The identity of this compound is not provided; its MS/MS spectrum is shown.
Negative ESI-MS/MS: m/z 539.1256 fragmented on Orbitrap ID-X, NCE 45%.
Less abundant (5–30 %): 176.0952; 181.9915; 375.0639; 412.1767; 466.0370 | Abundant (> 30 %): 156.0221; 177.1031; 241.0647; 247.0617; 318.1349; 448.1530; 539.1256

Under [M-H]-, neutral M equals 539.1256 + 1.0073 = 540.1329 Da.
My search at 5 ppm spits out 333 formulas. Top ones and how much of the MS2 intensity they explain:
C21H31F2N2O6PS2 -0.1 ppm, 100%
C26H26ClN4O5P -0.1 ppm, 100%
C18H27ClF5N4O5P +0.2 ppm, 100%
C23H29N2O9PS -0.5 ppm, 100%
C25H25ClN6O4S -3.3 ppm, 100%
Tie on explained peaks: C25H25ClN6O4S vs C26H26ClN4O5P. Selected C25H25ClN6O4S at -3.3 ppm, RDBE 16.
Peak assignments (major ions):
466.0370 C21H13ClN5O4S-, loss of C4H11N
181.9915 C7H4NO3S-, loss of C18H20ClN5O
177.1031 C10H13N2O-, loss of C15H11ClN4O3S
156.0221 C7H7ClNO-, loss of C18H17N5O3S
Answer: Pilaralisib; C25H25ClN6O4S; c1cc(NC(=O)C(C)(C)N)cc(S(=O)(=O)Nc2nc3ccccc3nc2Nc2cc(OC)ccc2Cl)c1
